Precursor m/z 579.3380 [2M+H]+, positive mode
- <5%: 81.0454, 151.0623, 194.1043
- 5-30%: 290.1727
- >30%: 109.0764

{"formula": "C13H19N7O", "rdbe": "8", "smiles": "CCn1cc(CN(C)C(=O)c2nc3n(n2)CCCN3)cn1", "instrument": "Bruker timsTOF Pro 2", "collision_energy": "40 eV", "ccs": "236.8"}
